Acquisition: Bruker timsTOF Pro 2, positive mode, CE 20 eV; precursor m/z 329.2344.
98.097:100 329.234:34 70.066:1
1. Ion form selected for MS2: [M+H]+
2. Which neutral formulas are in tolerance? C11H30ClFN8 (+1.6 ppm), C19H28N4O (+2.5 ppm), C13H30F2N4O3 (-4.5 ppm), C14H28F4N4 (+6.4 ppm), C18H32O5 (+6.5 ppm); 13 CHNOPSFCl formulas within 10 ppm
3. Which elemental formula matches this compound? C19H28N4O
4. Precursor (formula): C19H29N4O+
5. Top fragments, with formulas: 98.097 C6H12N+
6. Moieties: methoxy, tertiary amine, nitrile, benzene ring, piperidine, piperazine
7. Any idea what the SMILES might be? COc1ccc(CN2CCN(C3CCCN(C)C3)CC2)cc1C#N
